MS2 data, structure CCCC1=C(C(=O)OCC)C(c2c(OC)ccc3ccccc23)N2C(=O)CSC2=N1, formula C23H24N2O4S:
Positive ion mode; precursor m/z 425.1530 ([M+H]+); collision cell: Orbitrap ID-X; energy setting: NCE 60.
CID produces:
203.086:159 219.081:148[C16H11O+] 220.088:232[C16H12O+] 233.060:999 235.112:171[C17H15O+] 247.076:165[C17H11O2+] 248.083:543[C17H12O2+] 263.107:406[C18H15O2+]
